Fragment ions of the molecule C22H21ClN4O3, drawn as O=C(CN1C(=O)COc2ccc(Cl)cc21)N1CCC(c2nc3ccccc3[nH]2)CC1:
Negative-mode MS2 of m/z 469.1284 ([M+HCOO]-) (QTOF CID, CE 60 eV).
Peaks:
HIGH (above 30% of base peak): m/z 200.1188 [C12H14N3-]
MID (5-30%): m/z 143.0593, 143.0617 [C9H7N2-], 171.0902, 179.9879, 198.1034 [C12H12N3-]
LOW (below 5%): m/z 154.0046 [C7H5ClNO-]
CCS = 209.1
